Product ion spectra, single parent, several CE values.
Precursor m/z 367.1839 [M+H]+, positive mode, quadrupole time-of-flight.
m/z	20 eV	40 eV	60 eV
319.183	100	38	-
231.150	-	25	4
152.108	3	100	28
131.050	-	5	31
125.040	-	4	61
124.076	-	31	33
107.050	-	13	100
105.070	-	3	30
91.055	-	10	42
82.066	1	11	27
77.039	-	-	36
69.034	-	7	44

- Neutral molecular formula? C19H24F2N2O3
- Top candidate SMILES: C(C)Oc1ccccc1C(F)(F)C(=O)N1CCC(NC(=O)C2CC2)CC1
